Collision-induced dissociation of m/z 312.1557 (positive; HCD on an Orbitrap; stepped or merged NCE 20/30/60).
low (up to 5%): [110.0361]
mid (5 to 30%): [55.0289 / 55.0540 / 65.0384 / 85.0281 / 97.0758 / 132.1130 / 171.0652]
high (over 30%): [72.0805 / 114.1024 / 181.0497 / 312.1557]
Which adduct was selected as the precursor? [M+H]+. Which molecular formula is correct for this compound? C14H21N3O5. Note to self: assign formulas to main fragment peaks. 181.0497 C9H9O4+, 114.1024 C5H12N3+, 97.0758 C5H9N2+. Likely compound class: Benzoic acids and derivatives. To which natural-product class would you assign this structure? Shikimates and Phenylpropanoids > Phenolic acids (C6-C1) > Simple phenolic acids. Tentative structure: COc1cc(C(=O)OCCCCN=C(N)N)cc(OC)c1O. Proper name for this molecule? Leonurine. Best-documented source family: Lamiaceae.
